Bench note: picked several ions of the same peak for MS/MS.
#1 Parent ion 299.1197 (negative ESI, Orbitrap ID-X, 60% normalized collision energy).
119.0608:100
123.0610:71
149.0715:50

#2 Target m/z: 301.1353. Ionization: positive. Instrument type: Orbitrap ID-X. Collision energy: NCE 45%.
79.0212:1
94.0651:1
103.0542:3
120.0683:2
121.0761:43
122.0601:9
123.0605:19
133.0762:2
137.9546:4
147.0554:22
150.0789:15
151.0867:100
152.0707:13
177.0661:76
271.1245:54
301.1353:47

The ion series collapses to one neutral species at 300.1270 from 299.1197 as [M-H]-, 300.1280 from 301.1353 as [M+H]+.
{"formula": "C17H17FN2O2", "fragments": "from the [M-H]- precursor, 149.0715 C8H9N2O-, 123.0610 C8H8F-, 119.0608 C7H7N2-", "smiles": "CC(C(=O)Nc1cnc2c(c1)COCC2)c1cccc(F)c1"}
